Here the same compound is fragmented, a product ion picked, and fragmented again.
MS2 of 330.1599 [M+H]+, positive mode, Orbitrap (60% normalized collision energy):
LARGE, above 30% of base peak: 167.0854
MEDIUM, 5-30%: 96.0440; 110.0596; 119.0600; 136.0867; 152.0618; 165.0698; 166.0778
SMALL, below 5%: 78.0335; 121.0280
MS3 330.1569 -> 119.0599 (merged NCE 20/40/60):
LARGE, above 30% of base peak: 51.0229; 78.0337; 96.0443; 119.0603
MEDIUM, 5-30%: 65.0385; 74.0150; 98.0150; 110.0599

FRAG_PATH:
C21H20N3O+ -(C14H13NO)-> C7H7N2+
{"formula": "C21H19N3O", "smiles": "C(C(=O)NN=C(C)c1ccccn1)(c1ccccc1)c1ccccc1"}
